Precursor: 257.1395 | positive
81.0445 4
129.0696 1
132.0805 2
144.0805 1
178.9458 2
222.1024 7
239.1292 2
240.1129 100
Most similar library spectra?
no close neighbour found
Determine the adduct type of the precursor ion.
[M+H]+
Anyone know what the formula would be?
C14H16N4O
What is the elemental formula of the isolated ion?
C14H17N4O+
Assign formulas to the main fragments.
240.1129 C14H14N3O+; 222.1024 C14H12N3+; 81.0445 C4H5N2+
Write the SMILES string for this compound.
NC1c2ccccc2CC1NC(=O)Cn1cccn1
MS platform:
Orbitrap ID-X
CE:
NCE 15
